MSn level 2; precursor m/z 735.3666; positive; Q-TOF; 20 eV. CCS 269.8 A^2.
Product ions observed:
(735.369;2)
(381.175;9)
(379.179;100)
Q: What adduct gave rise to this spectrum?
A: [2M+Na]+
Q: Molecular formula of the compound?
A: C16H28N4O3S
